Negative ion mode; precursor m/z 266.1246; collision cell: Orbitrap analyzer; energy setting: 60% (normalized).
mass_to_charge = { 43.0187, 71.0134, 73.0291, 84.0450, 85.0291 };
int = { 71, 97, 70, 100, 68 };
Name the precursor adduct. [M-H]-
Which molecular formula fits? C10H21NO7
Fragment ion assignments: 84.0450 C4H6NO-, 71.0134 C3H3O2-, 43.0187 C2H3O-
Which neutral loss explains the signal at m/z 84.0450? C6H14O6
Proposed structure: OCC(CO)NC1CC(O)(CO)C(O)C(O)C1O
Compound: voglibose
